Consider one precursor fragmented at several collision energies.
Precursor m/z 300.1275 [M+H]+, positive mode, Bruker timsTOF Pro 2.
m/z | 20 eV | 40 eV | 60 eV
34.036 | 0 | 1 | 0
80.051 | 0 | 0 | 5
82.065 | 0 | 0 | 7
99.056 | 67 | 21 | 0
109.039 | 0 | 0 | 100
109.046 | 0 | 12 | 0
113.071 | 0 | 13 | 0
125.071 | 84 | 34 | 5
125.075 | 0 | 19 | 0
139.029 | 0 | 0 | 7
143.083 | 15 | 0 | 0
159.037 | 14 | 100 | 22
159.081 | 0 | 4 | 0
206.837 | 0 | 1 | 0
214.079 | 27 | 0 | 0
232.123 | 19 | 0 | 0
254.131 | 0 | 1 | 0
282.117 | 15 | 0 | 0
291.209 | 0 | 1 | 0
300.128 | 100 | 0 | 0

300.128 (C12H16F2N5O2+) rules the low-energy spectrum, and 109.039 (C5H5N2O+) rules the high-energy one.
1. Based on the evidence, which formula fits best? C12H15F2N5O2
2. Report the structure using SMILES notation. O=C(c1cc(C)n(C(F)F)n1)N1CC(N2CCNC2=O)C1
